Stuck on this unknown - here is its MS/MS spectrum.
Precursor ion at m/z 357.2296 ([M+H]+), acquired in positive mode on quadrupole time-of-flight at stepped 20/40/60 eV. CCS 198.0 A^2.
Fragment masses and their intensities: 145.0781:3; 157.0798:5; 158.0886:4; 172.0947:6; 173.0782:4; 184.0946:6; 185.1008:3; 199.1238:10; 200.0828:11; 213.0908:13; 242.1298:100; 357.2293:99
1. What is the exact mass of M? 356.2212
2. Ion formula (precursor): C20H29N4O2+
3. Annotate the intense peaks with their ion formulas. 242.1298 C14H16N3O+, 200.0828 C11H10N3O+, 199.1238 C13H15N2+
4. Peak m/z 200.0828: C11H10N3O+
5. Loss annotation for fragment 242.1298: C6H13NO
6. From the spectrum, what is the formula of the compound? C20H28N4O2
7. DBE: 9
8. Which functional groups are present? urea, benzene ring, pyrazole
9. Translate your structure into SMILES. O1CCCC(NC(=O)Nc2cnn(-c3cccc(C)c3)c2CCC)CC1
